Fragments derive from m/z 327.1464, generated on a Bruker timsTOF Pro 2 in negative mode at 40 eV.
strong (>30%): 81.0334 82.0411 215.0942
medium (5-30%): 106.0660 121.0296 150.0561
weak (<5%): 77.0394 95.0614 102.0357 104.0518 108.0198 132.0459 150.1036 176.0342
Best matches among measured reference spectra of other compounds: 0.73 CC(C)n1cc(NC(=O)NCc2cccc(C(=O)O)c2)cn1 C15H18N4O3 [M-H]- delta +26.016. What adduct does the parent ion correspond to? [M-H]-. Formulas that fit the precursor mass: C17H20N4O3 (+0.4 ppm), C17H28O2S2 (+1.8 ppm), C13H24F3N2O2P (+2.8 ppm); 44 CHNOPSFCl formulas within 10 ppm. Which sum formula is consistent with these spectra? C17H20N4O3. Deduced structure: C1CC1C(C)n1cc(NC(=O)NCc2ccc(C(=O)O)cc2)cn1. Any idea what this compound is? 4-[({[1-(1-cyclopropylethyl)-1H-pyrazol-4-yl]carbamoyl}amino)methyl]benzoic acid.
